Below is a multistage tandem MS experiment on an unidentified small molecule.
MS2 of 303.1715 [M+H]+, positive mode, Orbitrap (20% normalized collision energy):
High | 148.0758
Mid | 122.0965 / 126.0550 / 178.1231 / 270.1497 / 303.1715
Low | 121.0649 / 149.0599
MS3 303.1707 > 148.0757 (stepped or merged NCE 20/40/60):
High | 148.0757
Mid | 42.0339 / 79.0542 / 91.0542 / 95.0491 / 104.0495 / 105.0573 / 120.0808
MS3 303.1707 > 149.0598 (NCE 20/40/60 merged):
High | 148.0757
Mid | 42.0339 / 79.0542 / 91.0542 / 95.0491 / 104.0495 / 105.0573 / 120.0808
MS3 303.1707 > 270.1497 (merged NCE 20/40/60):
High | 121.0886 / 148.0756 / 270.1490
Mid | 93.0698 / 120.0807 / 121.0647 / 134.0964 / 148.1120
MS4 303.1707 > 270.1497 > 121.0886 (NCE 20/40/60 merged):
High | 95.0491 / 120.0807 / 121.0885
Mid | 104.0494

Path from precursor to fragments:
C17H23N2O3+ -(C8H13NO2)-> C9H10NO+
C17H23N2O3+ -(C8H14N2O)-> C9H9O2+
C17H23N2O3+ -(H3NO)-> C17H20NO2+ -(C9H9O2)-> C8H11N+
Question: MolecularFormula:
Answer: C17H22N2O3
Question: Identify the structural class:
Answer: Carbonyl compounds
Question: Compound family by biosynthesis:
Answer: Polyketides / Linear polyketides
Question: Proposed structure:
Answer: C(=CC(C)=CC(C)C(=O)c1ccc(N(C)C)cc1)C(=O)NO
Question: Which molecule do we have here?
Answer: trichostatin A
Question: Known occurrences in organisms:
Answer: Streptomyces hygroscopicus, Streptomyces venezuelae, Streptomyces sioyaensis
